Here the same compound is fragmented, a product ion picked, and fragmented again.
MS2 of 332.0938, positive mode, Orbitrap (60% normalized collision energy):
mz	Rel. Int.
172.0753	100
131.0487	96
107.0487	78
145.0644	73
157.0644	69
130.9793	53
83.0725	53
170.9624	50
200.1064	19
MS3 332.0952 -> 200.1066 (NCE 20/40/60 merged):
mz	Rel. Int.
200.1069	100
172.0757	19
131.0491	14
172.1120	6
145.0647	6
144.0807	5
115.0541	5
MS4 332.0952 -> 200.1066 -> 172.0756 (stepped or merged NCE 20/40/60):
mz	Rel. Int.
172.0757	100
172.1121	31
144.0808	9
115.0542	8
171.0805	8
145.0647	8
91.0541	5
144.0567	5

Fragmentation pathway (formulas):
C17H18NO4S+ -(C4H4O3S)-> C13H14NO+ -(C2H4)-> C11H10NO+
Adduct: [M+H]+
Formula: C17H17NO4S
Smiles: c12ccccc1C=CC1(CCCN(S(=O)(=O)c3ccoc3)C1)O2
